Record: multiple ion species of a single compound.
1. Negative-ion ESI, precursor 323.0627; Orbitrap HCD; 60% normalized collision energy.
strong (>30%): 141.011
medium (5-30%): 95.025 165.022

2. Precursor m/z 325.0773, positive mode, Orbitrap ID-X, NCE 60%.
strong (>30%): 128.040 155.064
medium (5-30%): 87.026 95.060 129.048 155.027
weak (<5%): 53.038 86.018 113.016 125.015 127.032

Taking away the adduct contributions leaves 324.0700 from 323.0627 as [M-H]-; 324.0700 from 325.0773 as [M+H]+.
{"formula": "C15H17ClN2O2S", "fragments": "from the [M+H]+ precursor, 155.064 C7H11N2S+; 155.027 C6H7N2OS+; 129.048 C5H9N2S+; 128.040 C5H8N2S+; 127.032 C5H7N2S+", "smiles": "s1c(NC(=O)C(C)Oc2ccc(Cl)cc2C)nc(C)c1C"}
